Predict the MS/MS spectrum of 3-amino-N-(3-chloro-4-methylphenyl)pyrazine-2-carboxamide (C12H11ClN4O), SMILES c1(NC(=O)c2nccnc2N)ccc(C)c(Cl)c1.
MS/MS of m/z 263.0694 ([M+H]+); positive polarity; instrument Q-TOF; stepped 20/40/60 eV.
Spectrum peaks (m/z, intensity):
abundant: 94.040 122.036 263.069
less abundant: 67.029 245.059
